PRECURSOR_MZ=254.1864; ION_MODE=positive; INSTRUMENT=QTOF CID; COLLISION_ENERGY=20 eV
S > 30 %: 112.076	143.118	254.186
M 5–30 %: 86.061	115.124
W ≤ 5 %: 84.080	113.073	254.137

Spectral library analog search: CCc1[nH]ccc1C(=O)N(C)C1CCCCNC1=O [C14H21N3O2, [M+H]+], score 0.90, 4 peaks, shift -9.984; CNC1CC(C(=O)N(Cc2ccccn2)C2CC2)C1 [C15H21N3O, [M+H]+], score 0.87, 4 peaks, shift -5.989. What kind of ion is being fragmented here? [M+H]+. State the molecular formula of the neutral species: C13H23N3O2. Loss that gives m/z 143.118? C6H9NO. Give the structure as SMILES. CN1CCN(C(=O)C2CCC(N)C2)C(C)(C)C1=O. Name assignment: 4-(3-aminocyclopentanecarbonyl)-1,3,3-trimethylpiperazin-2-one.
